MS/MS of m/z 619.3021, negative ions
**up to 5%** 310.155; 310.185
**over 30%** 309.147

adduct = [2M-H]-
formula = C16H18N6O
rdbe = 11
instrument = Bruker timsTOF Pro 2
collision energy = 20 eV
ccs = 236.9
